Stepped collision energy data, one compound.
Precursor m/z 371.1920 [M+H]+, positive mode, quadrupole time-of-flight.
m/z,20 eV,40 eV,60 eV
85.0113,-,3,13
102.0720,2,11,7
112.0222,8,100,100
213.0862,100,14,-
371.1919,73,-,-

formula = C17H27FN4O2S
smiles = Cc1ncsc1CN1CC(F)CC1CN(C)CC(=O)N1CCOCC1
